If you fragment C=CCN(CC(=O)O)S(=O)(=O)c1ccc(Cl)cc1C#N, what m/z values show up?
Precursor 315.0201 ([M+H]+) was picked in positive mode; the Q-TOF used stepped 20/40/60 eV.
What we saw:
# intense (30-100%)
228.9840; 269.0131; 315.0199
# moderate (5-30%)
100.0193; 115.0638; 135.9949; 151.9908; 164.0015; 199.9563; 256.9756; 297.0102
# faint (0-5%)
70.0656; 123.9952; 256.9801
